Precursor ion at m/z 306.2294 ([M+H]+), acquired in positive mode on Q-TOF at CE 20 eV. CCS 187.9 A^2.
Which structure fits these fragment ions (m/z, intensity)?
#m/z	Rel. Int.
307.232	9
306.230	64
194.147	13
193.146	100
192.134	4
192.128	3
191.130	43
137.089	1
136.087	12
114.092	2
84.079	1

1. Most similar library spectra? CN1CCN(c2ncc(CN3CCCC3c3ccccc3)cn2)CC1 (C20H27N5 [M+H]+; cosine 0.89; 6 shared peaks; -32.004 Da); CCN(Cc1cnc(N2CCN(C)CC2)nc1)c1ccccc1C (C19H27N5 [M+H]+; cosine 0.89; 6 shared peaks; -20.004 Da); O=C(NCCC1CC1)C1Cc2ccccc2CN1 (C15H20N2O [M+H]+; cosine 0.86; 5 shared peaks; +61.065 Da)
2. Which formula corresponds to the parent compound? C16H27N5O
3. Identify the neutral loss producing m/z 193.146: C6H11NO
4. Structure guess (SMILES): CN1CCN(c2ncc(CNC3CCC(O)CC3)cn2)CC1
